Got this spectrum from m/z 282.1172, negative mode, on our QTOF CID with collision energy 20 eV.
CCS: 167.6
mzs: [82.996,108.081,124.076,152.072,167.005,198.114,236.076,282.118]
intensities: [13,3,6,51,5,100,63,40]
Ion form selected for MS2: [M-H]-. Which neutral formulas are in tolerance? C14H21NO3S (+0.9 ppm), C12H23F2NS2 (+1.7 ppm), C12H18FN5S (-7.8 ppm); 20 CHNOPSFCl formulas within 10 ppm. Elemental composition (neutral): C14H21NO3S. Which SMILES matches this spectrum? CCOC1CC(O)(CNC(=O)c2cccs2)C1(C)C.
